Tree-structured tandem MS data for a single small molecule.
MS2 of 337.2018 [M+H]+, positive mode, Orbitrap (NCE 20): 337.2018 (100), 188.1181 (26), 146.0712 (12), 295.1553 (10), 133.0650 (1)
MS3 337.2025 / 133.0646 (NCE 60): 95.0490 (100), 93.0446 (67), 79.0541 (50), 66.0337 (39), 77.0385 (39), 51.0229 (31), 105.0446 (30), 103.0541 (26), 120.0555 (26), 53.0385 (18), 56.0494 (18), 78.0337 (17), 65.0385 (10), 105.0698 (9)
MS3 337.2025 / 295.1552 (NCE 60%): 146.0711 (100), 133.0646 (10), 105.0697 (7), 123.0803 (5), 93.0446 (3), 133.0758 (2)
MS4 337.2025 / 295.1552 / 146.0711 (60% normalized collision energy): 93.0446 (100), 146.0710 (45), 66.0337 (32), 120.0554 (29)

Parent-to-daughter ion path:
C20H25N4O+, minus C11H16N4 gives C9H9O+
C20H25N4O+, minus C3H6 gives C17H19N4O+, minus C9H11NO gives C8H8N3+
{"formula": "C20H24N4O", "smiles": "C(Cc1nc2cccnc2n1C(C)C)NC(=O)c1cc(C)cc(C)c1", "name": "3,5-DIMETHYL-N-{2-[3-(PROPAN-2-YL)-3H-IMIDAZO[4,5-B]PYRIDIN-2-YL]ETHYL}BENZAMIDE"}
